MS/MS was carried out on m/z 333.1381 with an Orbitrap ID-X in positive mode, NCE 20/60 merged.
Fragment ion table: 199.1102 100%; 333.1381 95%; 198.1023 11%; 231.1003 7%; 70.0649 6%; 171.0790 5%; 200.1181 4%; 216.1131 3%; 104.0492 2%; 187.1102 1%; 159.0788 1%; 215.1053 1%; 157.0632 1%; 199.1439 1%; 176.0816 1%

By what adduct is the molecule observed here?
[M+H]+
Neutral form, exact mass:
332.1307
What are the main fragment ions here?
200.1181 C12H14N3+; 199.1102 C12H13N3+; 198.1023 C12H12N3+; 171.0790 C10H9N3+; 70.0649 C4H8N+
Are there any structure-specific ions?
70.0649 = pyrrolinium (proline/pyrrolidine immonium)
Which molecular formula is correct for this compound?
C16H20N4O2S
Q: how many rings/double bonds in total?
9
2D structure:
O=S(=O)(c1cccc(-c2nnc3n2CCCC3)c1)N1CCCC1
